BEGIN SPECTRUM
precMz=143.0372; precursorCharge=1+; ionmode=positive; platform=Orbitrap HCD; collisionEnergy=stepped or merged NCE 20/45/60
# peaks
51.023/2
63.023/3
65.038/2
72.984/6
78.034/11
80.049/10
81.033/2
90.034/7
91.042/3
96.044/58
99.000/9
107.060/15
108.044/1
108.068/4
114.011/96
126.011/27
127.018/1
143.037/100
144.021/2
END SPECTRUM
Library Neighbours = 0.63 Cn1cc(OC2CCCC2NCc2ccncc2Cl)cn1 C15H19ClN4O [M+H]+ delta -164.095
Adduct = [M+H]+
Candidate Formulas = C6H7ClN2 (+1.0 ppm)
Formula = C6H7ClN2
Neutral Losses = H3N (ammonia) to 126.011; ClH (hydrogen chloride) to 107.060
Smiles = NCc1ccnc(Cl)c1
Name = (2-chloropyridin-4-yl)methanamine
